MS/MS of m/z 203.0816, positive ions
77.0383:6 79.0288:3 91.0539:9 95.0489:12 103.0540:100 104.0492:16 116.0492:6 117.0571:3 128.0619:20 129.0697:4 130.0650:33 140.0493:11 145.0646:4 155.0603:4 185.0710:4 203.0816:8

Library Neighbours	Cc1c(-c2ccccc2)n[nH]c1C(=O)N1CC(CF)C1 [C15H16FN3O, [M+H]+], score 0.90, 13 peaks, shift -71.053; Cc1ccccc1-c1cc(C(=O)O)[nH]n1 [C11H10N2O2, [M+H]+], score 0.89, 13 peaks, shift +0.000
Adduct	[M+H]+
Candidate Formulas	C11H10N2O2 (+0.5 ppm), C8H14ClF3 (+3.5 ppm), C6H13F3N2S (-4.1 ppm), C6H11ClN6 (+4.7 ppm)
Formula	C11H10N2O2
Diagnostic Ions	77.0383 = phenyl
Groups	carboxylic acid; benzene ring; pyrazole
Smiles	Cc1c(-c2ccccc2)n[nH]c1C(=O)O
Instrument	Orbitrap ID-X
Collision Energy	NCE 60
